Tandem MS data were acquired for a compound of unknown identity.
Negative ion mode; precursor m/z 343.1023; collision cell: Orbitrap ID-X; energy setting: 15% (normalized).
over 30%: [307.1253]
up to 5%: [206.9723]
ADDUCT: [M+Cl]-
NEUTRAL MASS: 308.1325
PRECURSOR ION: C19H17ClFN2O-
FRAGMENTS: 307.1253 C19H16FN2O-
NEUTRAL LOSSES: ClH (hydrogen chloride) to 307.1253
FORMULA: C19H17FN2O
RDBE: 12
GROUPS: amide, benzene ring, pyridine, aryl fluoride
SMILES: CCc1nc2ccccc2c(C(=O)Nc2ccc(F)cc2)c1C
